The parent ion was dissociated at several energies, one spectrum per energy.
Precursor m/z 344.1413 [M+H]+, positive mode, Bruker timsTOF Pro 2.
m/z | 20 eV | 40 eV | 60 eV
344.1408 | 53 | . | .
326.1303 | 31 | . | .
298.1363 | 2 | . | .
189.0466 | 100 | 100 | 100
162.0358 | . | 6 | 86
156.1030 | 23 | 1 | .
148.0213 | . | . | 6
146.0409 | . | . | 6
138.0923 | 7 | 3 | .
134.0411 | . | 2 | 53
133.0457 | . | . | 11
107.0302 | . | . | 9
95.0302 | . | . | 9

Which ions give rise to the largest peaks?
326.1303 C18H17FN3O2+; 189.0466 C10H6FN2O+; 156.1030 C8H14NO2+
Identify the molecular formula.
C18H18FN3O3
Structure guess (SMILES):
O=C(O)C1CC12CCN(C(=O)c1c[nH]nc1-c1ccc(F)cc1)CC2
